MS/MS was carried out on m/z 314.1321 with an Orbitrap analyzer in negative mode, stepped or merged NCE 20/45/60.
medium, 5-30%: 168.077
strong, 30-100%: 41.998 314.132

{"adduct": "[M-H]-", "formula": "C14H19F2N3O3", "fragments": "168.077 C7H10N3O2-, 41.998 CNO-", "smiles": "O=C1NC(=O)C2(CCCN(C(=O)C3CCC(F)(F)CC3)C2)N1"}
